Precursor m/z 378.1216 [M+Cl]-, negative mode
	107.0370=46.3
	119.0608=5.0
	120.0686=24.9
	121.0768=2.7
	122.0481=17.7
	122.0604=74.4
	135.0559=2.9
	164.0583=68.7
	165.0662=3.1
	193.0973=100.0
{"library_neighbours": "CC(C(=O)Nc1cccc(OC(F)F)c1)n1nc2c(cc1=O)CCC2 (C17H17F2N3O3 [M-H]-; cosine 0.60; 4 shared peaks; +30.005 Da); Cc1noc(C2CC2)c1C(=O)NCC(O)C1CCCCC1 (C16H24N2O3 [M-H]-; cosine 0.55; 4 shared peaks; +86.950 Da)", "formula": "C18H21N3O4", "fragments": "193.0973 C10H13N2O2-; 165.0662 C8H9N2O2-; 122.0604 C7H8NO-; 120.0686 C7H8N2-; 119.0608 C7H7N2-", "smiles": "CCOC(=O)c1cc(NC(=O)Nc2cccc(OC)c2)c(C)nc1C", "instrument": "Orbitrap ID-X", "collision_energy": "NCE 60%"}
